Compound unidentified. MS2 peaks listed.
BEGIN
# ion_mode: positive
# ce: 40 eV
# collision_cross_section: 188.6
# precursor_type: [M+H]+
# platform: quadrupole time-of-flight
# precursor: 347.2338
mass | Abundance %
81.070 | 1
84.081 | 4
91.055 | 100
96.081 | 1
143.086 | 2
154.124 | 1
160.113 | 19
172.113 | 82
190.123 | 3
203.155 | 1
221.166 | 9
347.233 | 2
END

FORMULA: C20H30N2O3
GROUPS: amide, alcohol, tertiary amine, benzene ring, pyrrolidine
SMILES: N1(Cc2ccccc2)CCC(O)(CN(C)C(=O)C2(O)CC(C)(C)C2)C1
NAME: N-[(1-benzyl-3-hydroxypyrrolidin-3-yl)methyl]-1-hydroxy-N,3,3-trimethylcyclobutane-1-carboxamide
